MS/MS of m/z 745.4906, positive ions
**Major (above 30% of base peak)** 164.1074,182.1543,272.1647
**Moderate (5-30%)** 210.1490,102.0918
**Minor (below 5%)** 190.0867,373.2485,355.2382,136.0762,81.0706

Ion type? [2M+H]+. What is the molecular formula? C22H32N2O3. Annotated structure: CC1CCN(C(=O)C2CCC(NC(=O)C(C)(C)C)CC2)c2c(O)cccc21. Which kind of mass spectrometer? Bruker timsTOF Pro 2. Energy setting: 60 eV. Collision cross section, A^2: 284.8.
